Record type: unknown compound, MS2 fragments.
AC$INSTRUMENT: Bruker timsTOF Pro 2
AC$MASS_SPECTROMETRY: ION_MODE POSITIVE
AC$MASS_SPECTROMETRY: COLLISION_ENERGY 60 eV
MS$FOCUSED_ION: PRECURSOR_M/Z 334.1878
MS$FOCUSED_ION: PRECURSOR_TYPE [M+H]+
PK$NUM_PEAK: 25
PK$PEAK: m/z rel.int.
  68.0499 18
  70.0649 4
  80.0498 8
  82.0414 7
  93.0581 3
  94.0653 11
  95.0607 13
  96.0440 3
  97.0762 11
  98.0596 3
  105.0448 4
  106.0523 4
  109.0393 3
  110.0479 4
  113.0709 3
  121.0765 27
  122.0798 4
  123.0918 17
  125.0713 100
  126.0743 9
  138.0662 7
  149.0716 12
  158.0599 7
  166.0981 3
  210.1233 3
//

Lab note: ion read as [M+H]+, so M = 334.1878 - 1.0073 = 333.1805 Da.
Even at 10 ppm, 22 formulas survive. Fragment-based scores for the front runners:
C16H23N5O3 +1.3 ppm, 97%
C14H25F2N5S +2.0 ppm, 93%
C10H24N9O2P +4.4 ppm, 95%
C14H22F3N5O +8.6 ppm, 96%
C11H21F2N9O -9.6 ppm, 98%
Fragment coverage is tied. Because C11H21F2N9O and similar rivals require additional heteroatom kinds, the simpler C16H23N5O3 is chosen (+1.3 ppm; RDBE 8).
Explaining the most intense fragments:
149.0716 C8H9N2O+, loss of C8H15N3O2
125.0713 C6H9N2O+, loss of C10H15N3O2
123.0918 C7H11N2+, loss of C9H13N3O3
121.0765 C7H9N2+, loss of C9H15N3O3
97.0762 C5H9N2+, loss of C11H15N3O3
95.0607 C5H7N2+, loss of C11H17N3O3
80.0498 C5H6N+, loss of C11H18N4O3
With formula C16H23N5O3, the structure that explains the spectrum is COc1nn(C)cc1CNC(=O)c1c2c(nn1C)C(C)OC(C)C2.
